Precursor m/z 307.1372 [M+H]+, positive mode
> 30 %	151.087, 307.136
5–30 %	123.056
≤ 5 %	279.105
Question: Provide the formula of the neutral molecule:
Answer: C15H16F2N4O
Question: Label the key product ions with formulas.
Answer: 279.105 C13H13F2N4O+, 151.087 C8H11N2O+, 123.056 C6H7N2O+
Question: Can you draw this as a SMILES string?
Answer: CCOc1ncnc2c1CN(Cc1cc(F)ncc1F)CC2
Question: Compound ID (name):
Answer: 4-({4-ethoxy-5H,6H,7H,8H-pyrido[4,3-d]pyrimidin-6-yl}methyl)-2,5-difluoropyridine
Question: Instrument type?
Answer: Bruker timsTOF Pro 2
Question: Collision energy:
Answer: 20 eV
Question: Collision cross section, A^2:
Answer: 171.1
